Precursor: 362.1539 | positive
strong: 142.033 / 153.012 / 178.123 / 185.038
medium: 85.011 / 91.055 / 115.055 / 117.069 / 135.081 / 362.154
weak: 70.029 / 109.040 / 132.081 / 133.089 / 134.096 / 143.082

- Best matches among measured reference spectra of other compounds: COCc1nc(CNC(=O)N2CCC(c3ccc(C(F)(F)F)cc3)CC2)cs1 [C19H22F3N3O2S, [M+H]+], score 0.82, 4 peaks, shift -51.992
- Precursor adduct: [M+H]+
- What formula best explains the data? C18H23N3O3S
- Which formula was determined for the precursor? C18H24N3O3S+
- Fragment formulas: 178.123 C11H16NO+; 153.012 C6H5N2OS+; 142.033 C6H8NOS+; 135.081 C9H11O+; 133.089 C9H11N+; 117.069 C9H9+; 115.055 C9H7+; 91.055 C7H7+
- Output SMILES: COCc1nc(CNC(=O)N2CCOC(C)(c3ccccc3)C2)cs1
- MS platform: Bruker timsTOF Pro 2
- Energy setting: 20/40/60 eV combined
- CCS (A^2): 182.8
